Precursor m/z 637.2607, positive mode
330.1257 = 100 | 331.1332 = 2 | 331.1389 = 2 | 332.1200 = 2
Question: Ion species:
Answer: [2M+Na]+
Question: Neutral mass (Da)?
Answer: 307.1354
Question: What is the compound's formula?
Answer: C15H21N3O2S
Question: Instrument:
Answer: Bruker timsTOF Pro 2
Question: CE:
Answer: 60 eV
Question: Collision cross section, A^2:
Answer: 263.9
